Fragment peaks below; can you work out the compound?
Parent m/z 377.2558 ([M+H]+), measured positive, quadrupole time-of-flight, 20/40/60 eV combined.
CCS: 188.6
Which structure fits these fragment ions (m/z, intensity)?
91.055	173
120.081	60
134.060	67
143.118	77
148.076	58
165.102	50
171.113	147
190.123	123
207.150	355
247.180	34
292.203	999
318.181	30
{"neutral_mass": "376.2474", "formula": "C20H32N4O3", "smiles": "CCCNC(=O)NC(C)(C)C(=O)NCc1ccc(C(=O)N(C)C(C)C)cc1", "name": "N-methyl-4-({2-methyl-2-[(propylcarbamoyl)amino]propanamido}methyl)-N-(propan-2-yl)benzamide"}
